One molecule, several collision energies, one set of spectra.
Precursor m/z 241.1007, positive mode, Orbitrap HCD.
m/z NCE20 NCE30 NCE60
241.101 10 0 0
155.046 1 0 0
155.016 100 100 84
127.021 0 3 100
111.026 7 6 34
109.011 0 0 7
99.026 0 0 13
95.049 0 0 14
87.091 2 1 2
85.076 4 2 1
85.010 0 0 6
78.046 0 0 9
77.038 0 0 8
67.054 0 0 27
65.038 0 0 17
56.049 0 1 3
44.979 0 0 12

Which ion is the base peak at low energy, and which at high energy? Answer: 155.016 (C7H7O2S+) and 127.021 (C6H7OS+), respectively.
ADDUCT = [M+H]+
FORMULA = C11H16N2O2S
SMILES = Cc1cc(C(=O)O)sc1CN1CCNCC1
